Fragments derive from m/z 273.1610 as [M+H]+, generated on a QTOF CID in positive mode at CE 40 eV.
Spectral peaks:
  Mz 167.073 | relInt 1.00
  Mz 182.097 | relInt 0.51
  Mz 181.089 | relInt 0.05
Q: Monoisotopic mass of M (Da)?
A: 272.1525
Q: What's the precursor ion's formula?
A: C16H21N2O2+
Q: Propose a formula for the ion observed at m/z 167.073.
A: C12H9N+
Q: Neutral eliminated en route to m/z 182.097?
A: C3H9NO2
Q: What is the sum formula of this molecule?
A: C16H20N2O2
Q: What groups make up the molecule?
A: alcohol, secondary amine, benzene ring, pyridine
Q: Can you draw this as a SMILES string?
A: Cc1ccc(C(NCC(O)CO)c2ccccn2)cc1
